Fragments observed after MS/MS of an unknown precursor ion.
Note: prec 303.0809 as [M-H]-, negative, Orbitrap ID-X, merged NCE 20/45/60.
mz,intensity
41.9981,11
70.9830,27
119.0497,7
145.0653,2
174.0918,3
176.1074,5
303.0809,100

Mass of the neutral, [M-H]- basis: 303.0809 + 1.0073 = 304.0882 Da
We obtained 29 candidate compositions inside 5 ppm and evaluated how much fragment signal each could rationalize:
C15H16N2O3S 0.0 ppm, 100%
C7H18ClFN6O2S -0.9 ppm, 100%
C8H22ClN4O2PS -2.6 ppm, 88%
C9H17N6O2PS +3.4 ppm, 91%
C12H17FN2O4S -3.7 ppm, 100%
Coverage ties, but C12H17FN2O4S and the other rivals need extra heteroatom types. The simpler C15H16N2O3S is right (0.0 ppm; RDBE 9).
So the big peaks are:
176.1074 C11H14NO-, loss of C4HNO2S
119.0497 C8H7O-, loss of C7H8N2O2S
70.9830 C2HNS-, loss of C13H14NO3
41.9981 CNO-, loss of C14H15NO2S; cyanate
Likely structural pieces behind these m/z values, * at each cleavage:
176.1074 *N1CCC(c2ccc(O)cc2)CC1
Identified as C(=O)(c1csc(=O)[nH]1)N1CCC(c2ccc(O)cc2)CC1 (molecular formula C15H16N2O3S).
